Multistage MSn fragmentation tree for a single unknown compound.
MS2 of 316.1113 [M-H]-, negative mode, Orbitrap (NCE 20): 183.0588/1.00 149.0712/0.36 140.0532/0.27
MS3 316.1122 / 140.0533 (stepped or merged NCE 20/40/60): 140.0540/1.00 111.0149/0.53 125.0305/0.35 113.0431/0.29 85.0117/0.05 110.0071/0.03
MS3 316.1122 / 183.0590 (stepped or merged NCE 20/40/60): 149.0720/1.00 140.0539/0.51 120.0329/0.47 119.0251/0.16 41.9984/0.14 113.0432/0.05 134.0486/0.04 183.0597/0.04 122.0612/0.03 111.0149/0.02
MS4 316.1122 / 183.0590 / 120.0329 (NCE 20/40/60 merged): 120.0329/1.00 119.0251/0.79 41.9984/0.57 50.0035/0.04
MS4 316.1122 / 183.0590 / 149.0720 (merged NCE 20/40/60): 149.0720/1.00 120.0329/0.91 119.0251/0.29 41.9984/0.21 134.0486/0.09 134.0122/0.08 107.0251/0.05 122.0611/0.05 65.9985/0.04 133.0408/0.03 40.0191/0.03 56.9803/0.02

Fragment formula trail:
C16H18N3O2S-, minus C9H8N2O2 gives C7H10NS-
C16H18N3O2S-, minus C8H7NO gives C8H11N2OS-, minus H2S gives C8H9N2O-
Formula: C16H19N3O2S
Smiles: CCc1c(C)sc(NC(=O)Nc2ccc(C)cc2)c1C(N)=O
